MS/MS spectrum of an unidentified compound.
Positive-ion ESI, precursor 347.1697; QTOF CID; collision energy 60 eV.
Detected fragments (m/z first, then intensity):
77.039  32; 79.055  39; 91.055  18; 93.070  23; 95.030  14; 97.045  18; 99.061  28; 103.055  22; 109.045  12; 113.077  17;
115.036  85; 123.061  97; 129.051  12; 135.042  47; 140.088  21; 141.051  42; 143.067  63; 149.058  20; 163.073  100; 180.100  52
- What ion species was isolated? [M+H]+
- exact_mass_neutral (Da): 346.1617
- Write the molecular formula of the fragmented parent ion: C15H22F3N4O2+
- Which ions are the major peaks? 180.100 C8H13F3N+; 163.073 C8H10F3+; 143.067 C8H9F2+; 141.051 C8H7F2+; 135.042 C6H6F3+; 123.061 C8H8F+; 115.036 C6H5F2+; 79.055 C6H7+
- How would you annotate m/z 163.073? C8H10F3+
- Determine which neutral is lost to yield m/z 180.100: C7H9N3O2
- Assigned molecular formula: C15H21F3N4O2
- Calculate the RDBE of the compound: 6
- Functional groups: urea, pyrrolidine, trifluoromethyl
- Structure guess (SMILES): CCC(NC(=O)N1CC2CCCC2(C(F)(F)F)C1)c1noc(C)n1
